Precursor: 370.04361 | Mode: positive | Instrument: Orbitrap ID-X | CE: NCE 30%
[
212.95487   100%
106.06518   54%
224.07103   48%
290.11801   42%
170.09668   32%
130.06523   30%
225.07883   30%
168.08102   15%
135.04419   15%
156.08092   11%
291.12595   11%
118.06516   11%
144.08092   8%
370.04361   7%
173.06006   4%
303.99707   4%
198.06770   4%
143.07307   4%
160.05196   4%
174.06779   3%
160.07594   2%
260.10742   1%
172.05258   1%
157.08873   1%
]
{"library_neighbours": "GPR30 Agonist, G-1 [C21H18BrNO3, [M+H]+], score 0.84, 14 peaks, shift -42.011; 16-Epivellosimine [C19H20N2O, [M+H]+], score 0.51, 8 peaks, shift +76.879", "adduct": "[M+H]+", "formula": "C19H16BrNO2", "precursor_ion": "C19H17BrNO2+", "class": "Quinolines and derivatives / Hydroquinolines", "smiles": "Brc1cc2c(cc1C1Nc3ccccc3C3C=CCC31)OCO2"}
